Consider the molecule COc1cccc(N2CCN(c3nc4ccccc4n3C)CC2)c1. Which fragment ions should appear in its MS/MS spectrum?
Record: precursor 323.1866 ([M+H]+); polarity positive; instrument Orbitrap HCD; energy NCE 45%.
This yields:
133.0758 44
134.0598 101
148.0868 72
150.0912 93
160.0868 75
172.0868 34
174.1025 999
176.1070 194
200.1183 85
321.1717 30
323.1873 418
